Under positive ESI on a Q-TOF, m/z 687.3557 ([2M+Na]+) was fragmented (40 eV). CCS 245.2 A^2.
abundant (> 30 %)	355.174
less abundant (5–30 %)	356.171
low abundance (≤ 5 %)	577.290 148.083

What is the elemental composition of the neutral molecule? C15H23F3N4O. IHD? 5.
